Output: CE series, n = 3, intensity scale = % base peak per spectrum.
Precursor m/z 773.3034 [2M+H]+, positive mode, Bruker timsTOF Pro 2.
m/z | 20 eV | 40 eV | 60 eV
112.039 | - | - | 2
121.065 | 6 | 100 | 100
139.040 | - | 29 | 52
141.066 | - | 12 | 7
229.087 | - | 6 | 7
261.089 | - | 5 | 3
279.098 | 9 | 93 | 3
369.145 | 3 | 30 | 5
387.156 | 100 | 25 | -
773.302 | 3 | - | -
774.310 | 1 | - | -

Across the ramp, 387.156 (C20H23N2O6+) is the base peak at the low end and 121.065 (C8H9O+) at the high end.
1. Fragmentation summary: 387.156 C20H23N2O6+, 369.145 C20H21N2O5+, 279.098 C13H15N2O5+, 141.066 C6H9N2O2+, 139.040 C7H7O3+, 121.065 C8H9O+
2. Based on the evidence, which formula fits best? C20H22N2O6
3. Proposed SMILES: COc1ccc(CN2CC(C(=O)NCc3cc(C(=O)O)c(C)o3)CC2=O)cc1
